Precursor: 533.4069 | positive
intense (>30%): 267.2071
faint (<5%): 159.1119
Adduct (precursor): [2M+H]+. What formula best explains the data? C15H26N2O2. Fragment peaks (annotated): 267.2071 C15H27N2O2+. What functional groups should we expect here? alcohol; urea. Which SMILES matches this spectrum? CC(C)(O)C1CN(C(=O)NC2CCCC3(CC3)C2)C1. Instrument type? Bruker timsTOF Pro 2. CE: 20 eV. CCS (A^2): 246.4.
